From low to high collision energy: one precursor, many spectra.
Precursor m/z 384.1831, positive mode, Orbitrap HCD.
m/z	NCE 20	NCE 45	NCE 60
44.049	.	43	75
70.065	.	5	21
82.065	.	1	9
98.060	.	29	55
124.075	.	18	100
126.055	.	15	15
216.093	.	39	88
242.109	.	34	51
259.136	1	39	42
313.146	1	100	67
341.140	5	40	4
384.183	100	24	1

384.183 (C20H23FN5O2+) rules the low-energy spectrum, and 124.075 (C7H10NO+) rules the high-energy one.
How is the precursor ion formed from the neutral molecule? [M+H]+
Top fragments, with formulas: 341.140 C18H18FN4O2+, 313.146 C17H18FN4O+, 259.136 C14H16FN4+, 242.109 C14H13FN3+, 216.093 C12H11FN3+, 126.055 C6H8NO2+, 124.075 C7H10NO+, 98.060 C5H8NO+
Candidate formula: C20H22FN5O2
Give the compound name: 4-[4-(5-Fluoro-6-phenylpyrimidin-4-yl)piperazine-1-carbonyl]-1-methylpyrrolidin-2-one
Assigned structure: CN1CC(C(=O)N2CCN(c3ncnc(-c4ccccc4)c3F)CC2)CC1=O
